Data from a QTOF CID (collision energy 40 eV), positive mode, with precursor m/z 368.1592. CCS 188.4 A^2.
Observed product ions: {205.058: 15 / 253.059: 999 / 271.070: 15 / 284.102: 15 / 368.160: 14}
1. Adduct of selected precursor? [M+H]+
2. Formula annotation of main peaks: 253.059 C12H8F3N2O+
3. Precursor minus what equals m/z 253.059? C6H13NO
4. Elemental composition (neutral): C18H20F3N3O2
5. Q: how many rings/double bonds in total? 9
6. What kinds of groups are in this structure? amide; benzene ring; pyrazole; trifluoromethyl
7. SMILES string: Cc1cc(C(=O)N(C)CC2CCCO2)nn1-c1cccc(C(F)(F)F)c1
